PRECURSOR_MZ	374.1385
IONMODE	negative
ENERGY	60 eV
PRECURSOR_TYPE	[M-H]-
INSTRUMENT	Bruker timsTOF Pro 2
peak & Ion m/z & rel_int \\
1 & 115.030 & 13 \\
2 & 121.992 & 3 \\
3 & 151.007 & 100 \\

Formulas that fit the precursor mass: C15H26Cl2F3N3 (+0.5 ppm), C18H22ClN5O2 (-1.1 ppm), C14H28F2NO4PS (+3.5 ppm), C19H25N3OS2 (+5.0 ppm); 90 CHNOPSFCl formulas within 10 ppm. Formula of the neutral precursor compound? C18H22ClN5O2. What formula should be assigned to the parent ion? C18H21ClN5O2-. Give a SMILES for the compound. CN1CCC(N2CCC(NC(=O)c3n[nH]c4ccc(Cl)cc34)CC2)C1=O.
